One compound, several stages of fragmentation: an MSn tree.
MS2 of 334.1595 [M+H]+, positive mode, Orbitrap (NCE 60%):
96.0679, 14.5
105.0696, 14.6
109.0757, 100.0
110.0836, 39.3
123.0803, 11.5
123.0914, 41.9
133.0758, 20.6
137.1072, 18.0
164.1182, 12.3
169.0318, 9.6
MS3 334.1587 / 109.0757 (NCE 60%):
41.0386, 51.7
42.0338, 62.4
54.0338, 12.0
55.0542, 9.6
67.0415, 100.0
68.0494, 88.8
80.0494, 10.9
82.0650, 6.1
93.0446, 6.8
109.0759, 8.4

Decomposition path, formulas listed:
C17H24N3O2S+, minus C11H15NO2S gives C6H9N2+
formula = C17H23N3O2S
smiles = Cc1ccc(S(=O)(=O)N2CCC(c3cncn3C)CC2)cc1C
